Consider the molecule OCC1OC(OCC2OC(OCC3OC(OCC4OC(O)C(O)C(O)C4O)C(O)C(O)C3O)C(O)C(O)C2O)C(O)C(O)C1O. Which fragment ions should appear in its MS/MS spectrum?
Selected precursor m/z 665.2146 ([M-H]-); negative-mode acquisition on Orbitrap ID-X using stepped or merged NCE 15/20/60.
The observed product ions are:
      Mass       RA %        Ion
   59.0134         54    C2H3O2-
   71.0132         46    C3H3O2-
   89.0239         41    C3H5O3-
  101.0239         55    C4H5O3-
  119.0349         29    C4H7O4-
  179.0560         29   C6H11O6-
  341.1072         46 C12H21O11-
  383.1191         39 C14H23O12-
  443.1383         42 C16H27O14-
  503.1604         45 C18H31O16-
  545.1713        100 C20H33O17-
